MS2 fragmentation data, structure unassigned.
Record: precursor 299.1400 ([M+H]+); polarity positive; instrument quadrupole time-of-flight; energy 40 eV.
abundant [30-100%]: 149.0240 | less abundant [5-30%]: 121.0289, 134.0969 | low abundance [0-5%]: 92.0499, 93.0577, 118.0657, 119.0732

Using [M+H]+, the arithmetic 299.1400 - 1.0073 gives 298.1327 Da for M.
Within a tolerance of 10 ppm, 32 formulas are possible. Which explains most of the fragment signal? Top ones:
C14H19FN2O4 -0.5 ppm, 100%
C10H18N8OS +1.0 ppm, 100%
C17H18N2O3 +3.3 ppm, 100%
Candidate C17H18N2O3 preferred (+3.3 ppm, RDBE 10); candidates such as C14H19FN2O4 achieve the same coverage only with more heteroatom kinds.
Product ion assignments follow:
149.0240 C8H5O3+, loss of C9H14N2
134.0969 C9H12N+, loss of C8H7NO3
121.0289 C7H5O2+, loss of C10H14N2O
The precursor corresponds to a C17H18N2O3 species with structure CC(C)C(NC(=O)c1ccc2c(c1)OCO2)c1ccccn1.
